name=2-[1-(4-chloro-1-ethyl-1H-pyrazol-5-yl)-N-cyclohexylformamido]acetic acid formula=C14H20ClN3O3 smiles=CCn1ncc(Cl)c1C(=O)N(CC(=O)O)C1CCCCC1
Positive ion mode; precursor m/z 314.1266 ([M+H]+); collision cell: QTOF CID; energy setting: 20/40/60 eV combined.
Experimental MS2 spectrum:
[128.986 / 100 "C4H2ClN2O+" | 314.127 / 76 "C14H21ClN3O3+" | 158.013 / 20 "C5H5ClN3O+" | 157.017 / 15 "C6H6ClN2O+" | 232.049 / 9 "C8H11ClN3O3+" | 204.018 / 8 | 103.006 / 8 "C3H4ClN2+" | 131.038 / 7 "C5H8ClN2+" | 186.044 / 5 "C7H9ClN3O+" | 186.008 / 5 "C6H5ClN3O2+" | 83.086 / 4 "C6H11+" | 72.985 / 3]
